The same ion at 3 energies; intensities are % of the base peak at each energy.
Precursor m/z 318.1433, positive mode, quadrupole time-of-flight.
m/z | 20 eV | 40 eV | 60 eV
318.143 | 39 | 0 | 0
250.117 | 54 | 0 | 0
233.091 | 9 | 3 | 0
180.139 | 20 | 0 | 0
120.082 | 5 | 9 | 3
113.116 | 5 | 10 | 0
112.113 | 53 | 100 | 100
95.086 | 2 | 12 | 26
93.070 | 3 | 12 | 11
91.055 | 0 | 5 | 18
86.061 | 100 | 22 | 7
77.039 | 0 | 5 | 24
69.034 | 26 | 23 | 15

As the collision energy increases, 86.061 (C4H8NO+) gives way to 112.113 (C7H14N+) as the dominant ion.
- How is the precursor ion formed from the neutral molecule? [M+H]+
- Give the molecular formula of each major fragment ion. 250.117 C10H15F3N3O+; 112.113 C7H14N+; 95.086 C7H11+; 93.070 C7H9+; 91.055 C7H7+; 86.061 C4H8NO+; 69.034 C4H5O+
- Formula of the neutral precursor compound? C14H18F3N3O2
- Structure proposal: FC(F)(F)c1nc(C2(NC(=O)C3CC3)CCCCCC2)no1
- What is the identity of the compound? N-{1-[5-(trifluoromethyl)-1,2,4-oxadiazol-3-yl]cycloheptyl}cyclopropanecarboxamide
